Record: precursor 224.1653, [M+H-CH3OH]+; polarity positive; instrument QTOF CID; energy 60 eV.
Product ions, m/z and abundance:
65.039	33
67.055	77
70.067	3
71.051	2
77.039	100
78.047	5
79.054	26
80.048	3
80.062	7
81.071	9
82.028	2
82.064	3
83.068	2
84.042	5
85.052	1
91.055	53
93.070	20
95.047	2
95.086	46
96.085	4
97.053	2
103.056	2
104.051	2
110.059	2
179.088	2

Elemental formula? C14H25NO3
Top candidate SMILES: COC1(CC(=O)NCC2(CO)CCCC2)CCC1
